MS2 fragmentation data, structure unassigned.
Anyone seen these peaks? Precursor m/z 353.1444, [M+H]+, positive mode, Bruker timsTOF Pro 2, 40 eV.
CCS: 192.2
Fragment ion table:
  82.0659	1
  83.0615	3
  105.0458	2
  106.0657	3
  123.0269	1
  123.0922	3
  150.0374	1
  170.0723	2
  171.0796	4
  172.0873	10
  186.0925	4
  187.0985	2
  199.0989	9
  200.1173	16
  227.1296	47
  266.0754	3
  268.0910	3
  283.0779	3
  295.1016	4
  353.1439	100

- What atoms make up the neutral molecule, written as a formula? C19H20N4OS
- Please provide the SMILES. Cc1cc(N2CC(C)OC(c3ccsc3)C2)nc(-c2cccnc2)n1
